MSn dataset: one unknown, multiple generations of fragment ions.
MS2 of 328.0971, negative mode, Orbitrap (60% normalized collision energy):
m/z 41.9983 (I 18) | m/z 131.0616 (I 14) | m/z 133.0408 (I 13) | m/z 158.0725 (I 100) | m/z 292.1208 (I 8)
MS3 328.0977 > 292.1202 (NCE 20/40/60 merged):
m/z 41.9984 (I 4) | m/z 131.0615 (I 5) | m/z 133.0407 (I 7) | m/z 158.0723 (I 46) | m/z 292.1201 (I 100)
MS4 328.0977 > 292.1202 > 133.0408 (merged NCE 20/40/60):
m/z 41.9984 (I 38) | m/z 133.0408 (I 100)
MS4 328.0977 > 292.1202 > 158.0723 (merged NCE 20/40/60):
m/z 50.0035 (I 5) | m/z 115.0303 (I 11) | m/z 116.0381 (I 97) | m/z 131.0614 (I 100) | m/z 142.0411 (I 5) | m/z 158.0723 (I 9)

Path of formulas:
C16H15ClN5O- -(ClH)-> C16H14N5O- -(C9H9N3)-> C7H5N2O-
C16H15ClN5O- -(ClH)-> C16H14N5O- -(C7H6N2O)-> C9H8N3-
{"adduct": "[M+Cl]-", "formula": "C16H15N5O", "smiles": "c1(C)cc(NC(=O)c2cncc(-c3cnn(C)c3)c2)ccn1"}
